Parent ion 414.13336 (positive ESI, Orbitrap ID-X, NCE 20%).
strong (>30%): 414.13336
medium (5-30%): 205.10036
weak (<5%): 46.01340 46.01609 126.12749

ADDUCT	[M+H]+
FORMULA	C18H27N3O2S3
PRECURSOR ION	C18H28N3O2S3+
FRAGMENTS	205.10036 C8H17N2O2S+
NAME	N-[2-(2-METHYLPIPERIDIN-1-YL)ETHYL]-5-[4-(PROPAN-2-YL)-1,3-THIAZOL-2-YL]THIOPHENE-2-SULFONAMIDE
SMILES	CC(C)c1csc(-c2ccc(S(=O)(=O)NCCN3CCCCC3C)s2)n1
